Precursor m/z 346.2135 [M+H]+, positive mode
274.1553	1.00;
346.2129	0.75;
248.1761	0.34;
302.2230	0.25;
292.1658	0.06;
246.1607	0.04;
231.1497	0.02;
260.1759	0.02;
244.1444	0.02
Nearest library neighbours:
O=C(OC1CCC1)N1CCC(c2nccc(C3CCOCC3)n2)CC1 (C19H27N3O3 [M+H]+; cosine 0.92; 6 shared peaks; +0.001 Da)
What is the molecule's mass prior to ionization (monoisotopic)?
345.2052
Which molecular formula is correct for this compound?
C19H27N3O3
Which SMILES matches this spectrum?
O=C(OCC1CC1)N1CCC(c2nccc(C3CCOCC3)n2)CC1
Instrument:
Bruker timsTOF Pro 2
Collision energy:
20 eV
CCS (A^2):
182.4
